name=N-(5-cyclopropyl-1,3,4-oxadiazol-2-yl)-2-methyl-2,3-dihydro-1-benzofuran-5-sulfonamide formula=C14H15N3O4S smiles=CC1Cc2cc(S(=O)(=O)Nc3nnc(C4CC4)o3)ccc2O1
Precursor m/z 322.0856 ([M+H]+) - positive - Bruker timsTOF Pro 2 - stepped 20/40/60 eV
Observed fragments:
{77.039, 0.119} C6H5+; {79.055, 0.124} C6H7+; {103.055, 0.126} C8H7+; {105.071, 0.096} C8H9+; {107.050, 0.020} C7H7O+; {133.066, 0.513} C9H9O+; {149.061, 0.274}; {161.072, 0.039}; {197.028, 1.000} C9H9O3S+; {322.087, 0.236} C14H16N3O4S+
